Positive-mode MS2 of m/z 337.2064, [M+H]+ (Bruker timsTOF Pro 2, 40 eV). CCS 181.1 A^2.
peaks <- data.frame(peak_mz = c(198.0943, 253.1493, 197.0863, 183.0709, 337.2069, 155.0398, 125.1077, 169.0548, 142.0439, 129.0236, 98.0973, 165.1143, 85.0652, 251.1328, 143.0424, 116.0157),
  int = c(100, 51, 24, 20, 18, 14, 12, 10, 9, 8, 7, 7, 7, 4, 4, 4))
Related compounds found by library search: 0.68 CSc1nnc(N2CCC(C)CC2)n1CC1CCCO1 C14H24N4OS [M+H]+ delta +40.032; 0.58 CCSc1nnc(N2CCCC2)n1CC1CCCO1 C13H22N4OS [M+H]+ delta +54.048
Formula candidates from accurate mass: C17H28N4OS (+2.2 ppm), C16H33ClN2OS (-3.2 ppm), C13H28N4O6 (-5.2 ppm), C14H32N4OS2 (-7.8 ppm), C16H27F3N2O2 (-9.9 ppm); 24 CHNOPSFCl formulas within 10 ppm
Identify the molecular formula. C17H28N4OS
Annotate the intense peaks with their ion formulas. 253.1493 C12H21N4S+, 197.0863 C8H13N4S+, 183.0709 C7H11N4S+
Elucidated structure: C=C(C)CSc1nnc(N2CCC(C)CC2)n1CC1CCCO1
